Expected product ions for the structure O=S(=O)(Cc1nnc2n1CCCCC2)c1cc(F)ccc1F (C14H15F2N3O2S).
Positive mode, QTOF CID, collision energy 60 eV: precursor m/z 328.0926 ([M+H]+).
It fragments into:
abundant (above 30% of base peak): [122.072 [C6H8N3+], 123.079, 136.087 [C7H10N3+], 150.103 [C8H12N3+]]
less abundant (5-30%): [82.053, 97.064, 109.064]
low abundance (below 5%): [78.034, 81.045, 95.060, 96.056 [C4H6N3+], 110.071 [C5H8N3+]]
Collision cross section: 168.8
